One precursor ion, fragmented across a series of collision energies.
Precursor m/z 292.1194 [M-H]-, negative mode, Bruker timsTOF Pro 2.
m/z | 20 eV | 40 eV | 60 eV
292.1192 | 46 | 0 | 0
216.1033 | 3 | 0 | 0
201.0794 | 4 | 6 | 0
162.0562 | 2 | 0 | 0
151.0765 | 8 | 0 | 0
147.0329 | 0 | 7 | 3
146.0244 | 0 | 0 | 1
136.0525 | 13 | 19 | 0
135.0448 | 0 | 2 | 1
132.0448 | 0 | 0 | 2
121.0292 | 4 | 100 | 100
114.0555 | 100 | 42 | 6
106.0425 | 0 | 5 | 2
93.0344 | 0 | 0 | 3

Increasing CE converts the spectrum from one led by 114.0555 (C5H8NO2-) to one led by 121.0292 (C7H5O2-).
What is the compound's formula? C15H19NO5
Structure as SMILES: COc1cccc(OC)c1CC(=O)N1CCC(C(=O)O)C1
